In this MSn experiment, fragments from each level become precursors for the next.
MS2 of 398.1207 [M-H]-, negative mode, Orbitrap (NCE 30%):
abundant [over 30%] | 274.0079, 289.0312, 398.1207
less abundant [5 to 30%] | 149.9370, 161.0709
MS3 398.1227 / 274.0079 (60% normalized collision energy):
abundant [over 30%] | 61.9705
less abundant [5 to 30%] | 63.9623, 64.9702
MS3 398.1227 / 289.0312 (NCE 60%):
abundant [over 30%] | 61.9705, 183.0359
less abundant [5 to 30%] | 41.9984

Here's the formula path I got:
C17H24N3O4S2-, minus C7H11N gives C10H13N2O4S2-
formula	C17H25N3O4S2
smiles	CCNS(=O)(=O)c1ccc(C(=O)N=S2(=O)CCCC3(CCCN3)C2)cc1
